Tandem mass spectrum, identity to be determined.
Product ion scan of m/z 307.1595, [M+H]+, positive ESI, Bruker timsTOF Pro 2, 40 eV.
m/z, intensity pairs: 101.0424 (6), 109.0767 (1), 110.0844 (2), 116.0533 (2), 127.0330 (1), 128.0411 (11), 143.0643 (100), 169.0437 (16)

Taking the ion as [M+H]+, the neutral mass is 307.1595 - 1.0073 = 306.1522 Da.
Considering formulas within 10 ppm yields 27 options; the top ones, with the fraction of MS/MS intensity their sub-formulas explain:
C12H23FN4O2S -1.1 ppm, 100%
C15H22N4OS +2.6 ppm, 100%
C13H27N2O2PS -2.8 ppm, 100%
Rather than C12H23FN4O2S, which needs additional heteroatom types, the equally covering C15H22N4OS is selected (+2.6 ppm, RDBE 7).
Working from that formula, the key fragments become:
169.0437 C7H9N2OS+, loss of C8H14N2
143.0643 C6H11N2S+, loss of C9H12N2O
128.0411 C5H8N2S+, loss of C10H15N2O
Portions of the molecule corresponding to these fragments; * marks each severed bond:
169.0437 *C(=O)Nc1nc(CC)c(C)s1
143.0643 *Nc1nc(CC)c(C)s1
The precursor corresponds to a C15H22N4OS species with structure CCc1nc(NC(=O)NCC2CCC(C#N)CC2)sc1C.
